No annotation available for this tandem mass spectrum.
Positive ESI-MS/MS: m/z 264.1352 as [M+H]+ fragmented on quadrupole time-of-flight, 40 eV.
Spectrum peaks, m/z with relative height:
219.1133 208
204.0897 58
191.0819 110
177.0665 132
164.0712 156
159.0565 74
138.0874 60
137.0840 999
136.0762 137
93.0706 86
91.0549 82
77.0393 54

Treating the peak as [M+H]+ leaves a neutral of 264.1352 - 1.0073 = 263.1279 Da.
Formula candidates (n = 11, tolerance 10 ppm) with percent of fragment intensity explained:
C13H17N3O3 +3.5 ppm, 100%
C8H18ClN7O +6.8 ppm, 85%
C7H18N7O2P +7.5 ppm, 97%
Tie-break: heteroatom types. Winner C13H17N3O3 (+3.5 ppm, RDBE 7); runner-up C7H18N7O2P needs more element kinds.
Identify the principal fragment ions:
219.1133 C12H15N2O2+, loss of formamide (or NH3 + CO) (CH3NO)
177.0665 C9H9N2O2+, loss of C4H9NO
164.0712 C9H10NO2+, loss of C4H8N2O
137.0840 C8H11NO+, loss of C5H7N2O2
136.0762 C8H10NO+, loss of C5H8N2O2
Give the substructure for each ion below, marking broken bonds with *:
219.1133 *C1(NC(=O)c2cc(O)nc(C(C)C)c2)CC1
177.0665 *NC(=O)c1cc(O)nc(C(C)C)c1
164.0712 *C(=O)c1cc(O)nc(C(C)C)c1
137.0840 *c1cc(O)nc(C(C)C)c1
The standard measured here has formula C13H17N3O3 and structure CC(C)c1cc(C(=O)NC2(C(N)=O)CC2)cc(O)n1.
